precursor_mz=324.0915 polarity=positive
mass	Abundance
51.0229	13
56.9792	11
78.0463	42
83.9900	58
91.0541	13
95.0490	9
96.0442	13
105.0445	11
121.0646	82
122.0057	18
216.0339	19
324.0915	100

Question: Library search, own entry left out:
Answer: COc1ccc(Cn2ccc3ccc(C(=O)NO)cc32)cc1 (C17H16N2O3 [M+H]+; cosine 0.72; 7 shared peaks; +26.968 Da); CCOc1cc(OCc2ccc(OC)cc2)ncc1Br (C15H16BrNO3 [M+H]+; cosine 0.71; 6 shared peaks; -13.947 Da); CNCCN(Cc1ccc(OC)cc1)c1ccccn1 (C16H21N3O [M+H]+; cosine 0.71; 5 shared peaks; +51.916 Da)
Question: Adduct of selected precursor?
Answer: [M+H]+
Question: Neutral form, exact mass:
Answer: 323.0841
Question: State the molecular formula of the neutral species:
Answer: C16H13N5OS
Question: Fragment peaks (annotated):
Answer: 216.0339 C9H6N5S+; 121.0646 C8H9O+; 78.0463 C6H6+
Question: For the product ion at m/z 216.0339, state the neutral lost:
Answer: C7H8O
Question: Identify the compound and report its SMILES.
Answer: COc1ccc(Cc2nnc3sc(-c4ccccn4)nn23)cc1
Question: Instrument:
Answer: Orbitrap ID-X, MSn scans merged into one pseudo-MS2
Question: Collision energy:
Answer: merged NCE 20/40/45/60
